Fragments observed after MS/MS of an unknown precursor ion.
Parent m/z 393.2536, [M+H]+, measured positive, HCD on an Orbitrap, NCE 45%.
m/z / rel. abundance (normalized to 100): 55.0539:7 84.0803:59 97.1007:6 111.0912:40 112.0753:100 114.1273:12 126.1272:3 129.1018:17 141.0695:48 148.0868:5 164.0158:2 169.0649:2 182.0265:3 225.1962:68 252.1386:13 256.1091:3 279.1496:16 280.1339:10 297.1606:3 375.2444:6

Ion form [M+H]+; neutral M computed as 393.2536 - 1.0073 = 392.2463.
5 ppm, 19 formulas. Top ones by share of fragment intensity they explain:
C25H32N2O2 -0.1 ppm, 97%
C15H30F2N8O2 +0.9 ppm, 93%
C17H36N4O4S +1.5 ppm, 93%
C22H33FN2O3 -3.1 ppm, 90%
Taking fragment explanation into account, C25H32N2O2 ranks highest (-0.1 ppm; RDBE 11).
Given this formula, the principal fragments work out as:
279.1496 C18H19N2O+, loss of C7H14O
252.1386 C17H18NO+, loss of C8H15NO
225.1962 C13H25N2O+, loss of C12H8O
141.0695 C11H9+, loss of C14H24N2O2
129.1018 C6H13N2O+, loss of C19H20O
114.1273 C7H16N+, loss of C18H17NO2
112.0753 C6H10NO+, loss of C19H23NO
111.0912 C6H11N2+, loss of C19H22O2
84.0803 C5H10N+, loss of C20H23NO2; tetrahydropyridinium (piperidine type)
Product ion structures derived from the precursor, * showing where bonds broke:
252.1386 *C1CCCN(C(=O)Cc2cccc3ccccc23)C1
225.1962 *N1CCCC(C(=O)NC2CCCCCC2)C1
141.0695 *Cc1cccc2ccccc12
129.1018 *NC(=O)C1CCCN(*)C1
Pretty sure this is N-CYCLOHEPTYL-1-[2-(NAPHTHALEN-1-YL)ACETYL]PIPERIDINE-3-CARBOXAMIDE, C25H32N2O2, SMILES O=C(NC1CCCCCC1)C1CCCN(C(=O)Cc2cccc3ccccc23)C1.
Why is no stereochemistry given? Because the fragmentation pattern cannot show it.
